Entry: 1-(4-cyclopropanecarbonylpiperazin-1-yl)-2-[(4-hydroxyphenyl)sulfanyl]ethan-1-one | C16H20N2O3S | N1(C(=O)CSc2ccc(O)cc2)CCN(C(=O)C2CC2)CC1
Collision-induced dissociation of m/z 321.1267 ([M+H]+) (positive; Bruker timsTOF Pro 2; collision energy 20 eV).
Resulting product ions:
87.092 68 C4H11N2+
139.021 30 C7H7OS+
155.119 358 C8H15N2O+
253.101 999 C12H17N2O2S+
321.127 278 C16H21N2O3S+
